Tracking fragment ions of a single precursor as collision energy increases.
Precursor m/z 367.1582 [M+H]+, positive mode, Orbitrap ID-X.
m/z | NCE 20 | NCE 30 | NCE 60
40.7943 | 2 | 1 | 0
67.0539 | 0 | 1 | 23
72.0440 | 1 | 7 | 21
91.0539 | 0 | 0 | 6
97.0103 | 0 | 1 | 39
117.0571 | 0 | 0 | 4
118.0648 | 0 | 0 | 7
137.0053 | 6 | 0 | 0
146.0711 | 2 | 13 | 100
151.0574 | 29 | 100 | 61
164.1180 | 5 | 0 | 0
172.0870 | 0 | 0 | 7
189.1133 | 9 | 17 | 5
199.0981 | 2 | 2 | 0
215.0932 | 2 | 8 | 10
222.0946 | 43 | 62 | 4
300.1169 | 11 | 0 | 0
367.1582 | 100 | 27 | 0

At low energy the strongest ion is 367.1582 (C20H23N4OS+), but at high energy 146.0711 (C8H8N3+) outgrows it.
{"fragments": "222.0946 C12H16NOS+, 215.0932 C11H11N4O+, 189.1133 C10H13N4+, 151.0574 C9H11S+, 146.0711 C8H8N3+, 97.0103 C5H5S+, 72.0440 C3H6NO+, 67.0539 C5H7+", "formula": "C20H22N4OS", "smiles": "O=C(NCCn1cc(-c2cccnc2)cn1)C1(c2cccs2)CCCC1"}
